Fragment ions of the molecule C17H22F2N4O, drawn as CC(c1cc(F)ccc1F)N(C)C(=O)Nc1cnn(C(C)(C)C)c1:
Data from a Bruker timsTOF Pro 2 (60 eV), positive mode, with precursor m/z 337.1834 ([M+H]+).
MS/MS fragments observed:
x = [75.0234, 82.0405, 84.0561, 101.0389, 110.0353, 121.0452, 129.0452, 141.0513]
intensity = [5, 10, 5, 37, 100, 36, 5, 21]
CCS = 186.5
